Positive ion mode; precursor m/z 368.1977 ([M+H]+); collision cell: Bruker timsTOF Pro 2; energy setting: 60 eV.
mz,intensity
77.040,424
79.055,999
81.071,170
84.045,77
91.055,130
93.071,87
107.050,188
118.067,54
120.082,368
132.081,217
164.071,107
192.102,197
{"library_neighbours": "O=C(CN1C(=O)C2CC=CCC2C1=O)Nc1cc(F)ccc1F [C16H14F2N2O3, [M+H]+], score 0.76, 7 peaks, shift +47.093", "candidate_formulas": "C16H28F3N3OS (-0.3 ppm), C21H25N3O3 (+2.3 ppm), C19H27F2N3S (+2.9 ppm), C11H29N9OS2 (-8.8 ppm); 46 CHNOPSFCl formulas within 10 ppm", "formula": "C21H25N3O3", "precursor_ion": "C21H26N3O3+", "fragments": "120.082 C8H10N+, 79.055 C6H7+, 77.040 C6H5+", "diagnostic_ions": "91.055 = benzyl/tropylium, 77.040 = phenyl", "groups": "amide, benzene ring", "smiles": "O=C(NCC(=O)N1CCc2ccccc21)C1CC=CCC1C(=O)NC1CC1"}
